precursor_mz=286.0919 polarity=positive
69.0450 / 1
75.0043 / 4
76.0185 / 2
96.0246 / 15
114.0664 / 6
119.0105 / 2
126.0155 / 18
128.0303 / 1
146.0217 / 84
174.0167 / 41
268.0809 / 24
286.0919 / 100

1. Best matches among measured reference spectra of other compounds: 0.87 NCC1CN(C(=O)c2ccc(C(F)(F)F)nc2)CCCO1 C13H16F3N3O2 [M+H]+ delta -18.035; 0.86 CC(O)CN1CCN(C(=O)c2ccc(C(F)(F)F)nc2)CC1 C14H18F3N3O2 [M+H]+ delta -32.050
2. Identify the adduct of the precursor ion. [M+H]+
3. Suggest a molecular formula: C11H10F3N5O
4. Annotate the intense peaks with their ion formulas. 268.0809 C11H9F3N5+, 174.0167 C7H3F3NO+, 146.0217 C6H3F3N+, 126.0155 C6H2F2N+
5. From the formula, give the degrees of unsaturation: 8
6. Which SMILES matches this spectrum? Cc1nc(NC(=O)c2ccc(C(F)(F)F)nc2)n(C)n1
7. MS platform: Bruker timsTOF Pro 2
8. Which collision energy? stepped 20/40/60 eV
9. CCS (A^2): 162.7
